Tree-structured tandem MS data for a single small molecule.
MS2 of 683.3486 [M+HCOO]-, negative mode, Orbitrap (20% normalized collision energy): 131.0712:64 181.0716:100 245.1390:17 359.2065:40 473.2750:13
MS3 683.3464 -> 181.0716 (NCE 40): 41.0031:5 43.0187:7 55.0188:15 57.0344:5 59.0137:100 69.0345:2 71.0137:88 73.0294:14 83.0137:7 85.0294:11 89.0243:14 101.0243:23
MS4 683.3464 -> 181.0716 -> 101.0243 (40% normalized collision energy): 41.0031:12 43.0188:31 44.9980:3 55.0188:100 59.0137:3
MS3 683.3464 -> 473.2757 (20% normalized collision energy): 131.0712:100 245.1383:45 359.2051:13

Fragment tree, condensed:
C31H55O16- -(C25H42O10)-> C6H13O6- -(C2H8O3)-> C4H5O3-
C31H55O16- -(C7H14O7)-> C24H41O9-
{"formula": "C30H54O14", "class": "Organic acids and derivatives > Peptidomimetics > Depsipeptides", "smiles": "CCC(C)C(O)C(=O)OC(C(=O)OC(C(=O)OC(C(=O)OCC(O)C(O)C(O)C(O)CO)C(C)CC)C(C)CC)C(C)CC"}
